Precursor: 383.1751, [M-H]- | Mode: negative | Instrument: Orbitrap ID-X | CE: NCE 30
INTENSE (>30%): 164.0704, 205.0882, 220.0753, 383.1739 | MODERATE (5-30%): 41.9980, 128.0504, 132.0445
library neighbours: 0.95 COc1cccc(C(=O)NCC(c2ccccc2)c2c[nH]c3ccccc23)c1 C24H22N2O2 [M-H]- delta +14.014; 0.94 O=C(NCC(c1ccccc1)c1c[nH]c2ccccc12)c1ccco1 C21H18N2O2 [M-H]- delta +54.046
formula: C25H24N2O2
smiles: CCOc1ccc(C(=O)NCC(c2ccccc2)c2c[nH]c3ccccc23)cc1
